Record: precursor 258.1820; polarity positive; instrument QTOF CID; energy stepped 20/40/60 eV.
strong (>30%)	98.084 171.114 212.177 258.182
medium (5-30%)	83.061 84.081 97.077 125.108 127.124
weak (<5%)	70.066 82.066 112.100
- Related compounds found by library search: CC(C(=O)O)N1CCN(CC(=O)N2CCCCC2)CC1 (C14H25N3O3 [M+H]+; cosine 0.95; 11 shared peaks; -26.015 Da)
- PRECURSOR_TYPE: [M+H]+
- Formula: C12H23N3O3
- Output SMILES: C(=O)(O)C(C)N1CCN(CC(=O)NC(C)C)CC1
